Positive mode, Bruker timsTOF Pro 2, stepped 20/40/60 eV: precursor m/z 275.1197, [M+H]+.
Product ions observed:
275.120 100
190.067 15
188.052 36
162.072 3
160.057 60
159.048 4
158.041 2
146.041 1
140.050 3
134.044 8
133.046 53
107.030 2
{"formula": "C15H15FN2O2", "smiles": "Cc1nc2cc(F)ccc2cc1C(=O)N1CCC(O)C1"}
